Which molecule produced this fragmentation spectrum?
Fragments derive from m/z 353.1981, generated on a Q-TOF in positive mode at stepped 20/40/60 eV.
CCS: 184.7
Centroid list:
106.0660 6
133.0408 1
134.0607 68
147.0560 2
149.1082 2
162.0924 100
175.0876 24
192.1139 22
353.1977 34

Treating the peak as [M+H]+ leaves a neutral of 353.1981 - 1.0073 = 352.1908 Da.
Accurate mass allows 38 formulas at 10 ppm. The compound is C20H24N4O2 (+2.5 ppm, 11 rings plus double bonds).
Product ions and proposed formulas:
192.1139 C10H14N3O+, loss of C10H11NO
175.0876 C10H11N2O+, loss of C10H14N2O
162.0924 C10H12NO+, loss of C10H13N3O
134.0607 C8H8NO+, loss of C12H17N3O
106.0660 C7H8N+, loss of C13H17N3O2
These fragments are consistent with 3-[(2R,3S)-2-(pyridin-4-yl)oxan-3-yl]-1-(5,6,7,8-tetrahydroquinolin-3-yl)urea, C20H24N4O2 (O=C(Nc1cnc2c(c1)CCCC2)NC1CCCOC1c1ccncc1).
